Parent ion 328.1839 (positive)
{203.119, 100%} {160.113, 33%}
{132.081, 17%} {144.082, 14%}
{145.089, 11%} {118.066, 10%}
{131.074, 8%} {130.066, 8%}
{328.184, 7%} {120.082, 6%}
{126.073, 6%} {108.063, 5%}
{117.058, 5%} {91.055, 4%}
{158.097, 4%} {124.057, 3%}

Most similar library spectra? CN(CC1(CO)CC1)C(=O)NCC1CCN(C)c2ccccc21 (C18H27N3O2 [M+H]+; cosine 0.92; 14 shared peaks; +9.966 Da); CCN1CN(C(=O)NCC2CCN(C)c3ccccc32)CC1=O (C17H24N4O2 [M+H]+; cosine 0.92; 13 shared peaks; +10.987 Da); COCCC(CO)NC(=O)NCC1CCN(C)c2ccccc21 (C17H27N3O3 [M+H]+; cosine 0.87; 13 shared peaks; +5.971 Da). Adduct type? [M+H]+. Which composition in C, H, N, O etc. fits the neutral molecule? C16H23F2N3O2. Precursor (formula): C16H24F2N3O2+. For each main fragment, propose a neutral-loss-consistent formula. 203.119 C9H16FN2O2+; 145.089 C10H11N+; 126.073 C4H10F2NO+; 124.057 C4H8F2NO+; 118.066 C5H9FNO+; 117.058 C8H7N+; 108.063 C4H8F2N+; 91.055 C4H8FO+. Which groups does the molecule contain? alcohol, aniline nitrogen, urea, benzene ring. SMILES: C(NC(=O)N(CCO)CC(F)F)C1CCN(C)c2ccccc21. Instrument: Bruker timsTOF Pro 2. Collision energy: stepped 20/40/60 eV. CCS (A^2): 167.1.
